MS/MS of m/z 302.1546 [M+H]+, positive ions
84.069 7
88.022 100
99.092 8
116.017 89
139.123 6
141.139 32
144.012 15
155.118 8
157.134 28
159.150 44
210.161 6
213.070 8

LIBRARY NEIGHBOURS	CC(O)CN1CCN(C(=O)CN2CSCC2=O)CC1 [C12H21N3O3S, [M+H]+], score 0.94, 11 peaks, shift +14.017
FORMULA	C13H23N3O3S
PRECURSOR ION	C13H24N3O3S+
GROUPS	amide; lactam; alcohol; tertiary amine; thioether; piperazine
SMILES	CCC(O)CN1CCN(C(=O)CN2CSCC2=O)CC1
INSTRUMENT	Bruker timsTOF Pro 2
COLLISION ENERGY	40 eV
